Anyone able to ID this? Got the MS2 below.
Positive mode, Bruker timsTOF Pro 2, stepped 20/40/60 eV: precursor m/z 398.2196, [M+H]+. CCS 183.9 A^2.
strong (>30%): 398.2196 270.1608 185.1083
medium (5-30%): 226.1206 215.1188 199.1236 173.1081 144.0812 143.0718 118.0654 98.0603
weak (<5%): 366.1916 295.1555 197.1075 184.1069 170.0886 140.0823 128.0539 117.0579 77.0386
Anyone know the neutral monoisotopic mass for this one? 397.2114. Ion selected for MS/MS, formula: C21H28N5O3+. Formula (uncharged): C21H27N5O3. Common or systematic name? 3-(3,5-dimethyl-1-phenyl-1H-pyrazol-4-yl)-4-{[5-(2-methoxyethyl)-1,2,4-oxadiazol-3-yl]methyl}morpholine. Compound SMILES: COCCc1nc(CN2CCOCC2c2c(C)nn(-c3ccccc3)c2C)no1.
